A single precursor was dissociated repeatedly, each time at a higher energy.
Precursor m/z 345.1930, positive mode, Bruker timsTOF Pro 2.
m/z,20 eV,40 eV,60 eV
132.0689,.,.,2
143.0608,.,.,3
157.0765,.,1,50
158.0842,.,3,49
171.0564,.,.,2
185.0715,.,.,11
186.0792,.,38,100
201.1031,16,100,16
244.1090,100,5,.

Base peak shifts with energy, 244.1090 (C13H14N3O2+) first, then 186.0792 (C11H10N2O+) at the top of the ramp.
Adduct	[M+H]+
Formula	C18H24N4O3
Name	N-[(3-methoxyphenyl)(1-methyl-1H-imidazol-2-yl)methyl]-3-methylmorpholine-4-carboxamide
Smiles	c1ccc(OC)cc1C(NC(=O)N1CCOCC1C)c1nccn1C
